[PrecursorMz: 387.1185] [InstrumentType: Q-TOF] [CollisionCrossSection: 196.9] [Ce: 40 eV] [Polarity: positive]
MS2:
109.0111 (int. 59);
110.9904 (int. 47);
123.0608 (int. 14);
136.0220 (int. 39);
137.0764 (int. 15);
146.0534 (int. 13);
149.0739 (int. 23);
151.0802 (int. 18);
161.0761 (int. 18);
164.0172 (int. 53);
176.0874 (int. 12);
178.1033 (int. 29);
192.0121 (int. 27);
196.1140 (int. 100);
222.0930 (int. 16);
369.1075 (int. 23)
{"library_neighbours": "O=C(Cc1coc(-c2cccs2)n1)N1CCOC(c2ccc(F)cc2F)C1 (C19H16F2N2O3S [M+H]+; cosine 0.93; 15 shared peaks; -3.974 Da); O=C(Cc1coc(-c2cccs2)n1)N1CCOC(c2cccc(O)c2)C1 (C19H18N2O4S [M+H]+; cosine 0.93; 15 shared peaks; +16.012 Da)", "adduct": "[M+H]+", "candidate_formulas": "C20H19FN2O3S (+3.1 ppm), C19H21ClF2O4 (+4.1 ppm), C19H27ClO2S2 (-7.4 ppm); 157 CHNOPSFCl formulas within 10 ppm", "formula": "C20H19FN2O3S", "precursor_ion": "C20H20FN2O3S+", "smiles": "Cc1cc(C2CN(C(=O)Cc3coc(-c4cccs4)n3)CCO2)ccc1F"}
